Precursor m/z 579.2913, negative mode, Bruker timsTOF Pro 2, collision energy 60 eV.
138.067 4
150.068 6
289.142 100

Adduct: [2M-H]-
Formula: C13H18N6O2
Fragments: 289.142 C13H17N6O2-; 150.068 C7H8N3O-; 138.067 C6H8N3O-
Smiles: Cc1c(C(=O)N2CCC(c3nc(=O)[nH][nH]3)CC2)cnn1C
Name: 5-[1-(1,5-dimethyl-1H-pyrazole-4-carbonyl)piperidin-4-yl]-2,3-dihydro-1H-1,2,4-triazol-3-one
